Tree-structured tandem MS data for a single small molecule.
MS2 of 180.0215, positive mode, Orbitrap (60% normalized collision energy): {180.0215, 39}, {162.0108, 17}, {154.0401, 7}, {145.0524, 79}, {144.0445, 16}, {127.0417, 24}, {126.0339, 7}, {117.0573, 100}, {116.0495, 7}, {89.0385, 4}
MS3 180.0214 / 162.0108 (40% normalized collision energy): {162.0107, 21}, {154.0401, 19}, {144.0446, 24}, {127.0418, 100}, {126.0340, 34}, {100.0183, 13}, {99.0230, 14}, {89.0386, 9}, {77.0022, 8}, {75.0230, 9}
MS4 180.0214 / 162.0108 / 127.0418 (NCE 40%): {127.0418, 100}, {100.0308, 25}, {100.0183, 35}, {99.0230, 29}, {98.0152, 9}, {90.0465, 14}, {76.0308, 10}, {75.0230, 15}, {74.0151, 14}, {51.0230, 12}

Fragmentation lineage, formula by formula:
C9H7ClNO+, minus H2O gives C9H5ClN+, minus Cl gives C9H5N+
Which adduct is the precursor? [M+H]+. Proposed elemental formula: C9H6ClNO. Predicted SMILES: Oc1ccc(Cl)c2cccnc12. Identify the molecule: 5-CHLORO-8-HYDROXYQUINOLINE.
